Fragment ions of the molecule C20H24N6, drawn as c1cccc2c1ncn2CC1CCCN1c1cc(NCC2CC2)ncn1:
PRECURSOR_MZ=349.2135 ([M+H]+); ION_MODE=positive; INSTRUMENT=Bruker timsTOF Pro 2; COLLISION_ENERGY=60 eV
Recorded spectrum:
161.095,999 177.114,658 150.103,416 190.123,249 189.115,180 84.082,146 149.080,143 203.132,138 119.063,131 135.067,127 121.077,121 231.158,115
